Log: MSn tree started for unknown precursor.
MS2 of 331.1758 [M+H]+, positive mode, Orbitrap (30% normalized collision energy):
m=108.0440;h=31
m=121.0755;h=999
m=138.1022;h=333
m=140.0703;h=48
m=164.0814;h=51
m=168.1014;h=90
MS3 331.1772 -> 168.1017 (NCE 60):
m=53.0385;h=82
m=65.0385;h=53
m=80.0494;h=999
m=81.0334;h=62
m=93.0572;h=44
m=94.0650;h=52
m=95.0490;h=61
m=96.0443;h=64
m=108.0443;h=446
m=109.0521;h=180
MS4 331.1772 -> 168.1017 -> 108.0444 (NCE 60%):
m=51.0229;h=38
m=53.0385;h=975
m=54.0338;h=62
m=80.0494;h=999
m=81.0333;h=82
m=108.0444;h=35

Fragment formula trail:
C17H23N4O3+ -(C8H9N3O)-> C9H14NO2+ -(C3H8O)-> C6H6NO+
{"formula": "C17H22N4O3", "smiles": "c1cc(OCC)c(OC)cc1NC(=O)NC1CCc2[nH]ncc2C1"}
